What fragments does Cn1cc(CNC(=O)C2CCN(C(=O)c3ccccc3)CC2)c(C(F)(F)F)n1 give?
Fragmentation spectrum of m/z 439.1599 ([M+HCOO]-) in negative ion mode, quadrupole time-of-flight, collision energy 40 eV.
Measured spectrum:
big peaks (>30%): 272.102 [C12H13F3N3O-] / 393.156 [C19H20F3N4O2-] / 120.045 [C7H6NO-] / 188.108 [C12H14NO-] | mid-size peaks (5-30%): 204.038 / 149.033 [C5H4F3N2-] | small peaks (<5%): 260.102 [C11H13F3N3O-] / 122.061 [C7H8NO-]
Ion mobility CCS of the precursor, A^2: 207.6
